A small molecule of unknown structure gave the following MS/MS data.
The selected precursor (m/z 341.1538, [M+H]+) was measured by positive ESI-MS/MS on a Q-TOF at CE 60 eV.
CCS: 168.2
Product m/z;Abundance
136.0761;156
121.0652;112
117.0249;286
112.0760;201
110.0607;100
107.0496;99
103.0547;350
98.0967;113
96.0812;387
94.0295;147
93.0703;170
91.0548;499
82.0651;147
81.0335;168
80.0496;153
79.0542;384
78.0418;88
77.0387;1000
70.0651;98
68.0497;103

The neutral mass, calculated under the [M+H]+ assumption, is 341.1538 - 1.0073 = 340.1465 Da.
Formula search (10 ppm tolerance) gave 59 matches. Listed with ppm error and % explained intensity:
C15H22FN4O2P +0.2 ppm, 92%
C14H18F2N6O2 +1.7 ppm, 92%
C16H24N2O4S +2.5 ppm, 98%
C14H21FN6OS -4.8 ppm, 98%
C17H17FN6O +5.1 ppm, 92%
Coverage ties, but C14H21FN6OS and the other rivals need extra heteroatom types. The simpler C16H24N2O4S is right (+2.5 ppm; RDBE 6).
Breaking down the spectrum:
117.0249 C4H7NOS+, loss of C12H18NO3
112.0760 C6H10NO+, loss of C10H15NO3S
103.0547 C8H7+, loss of C8H18N2O4S
96.0812 C6H10N+, loss of C10H15NO4S
91.0548 C7H7+, loss of C9H18N2O4S
79.0542 C6H7+, loss of C10H18N2O4S
77.0387 C6H5+, loss of C10H20N2O4S
What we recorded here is 2-(furan-2-yl)-1-{octahydro-2H-cyclopenta[b][1,4]oxazepine-5-sulfonyl}pyrrolidine, with formula C16H24N2O4S and SMILES O=S(=O)(N1CCCC1c1ccco1)N1CCCOC2CCCC21.
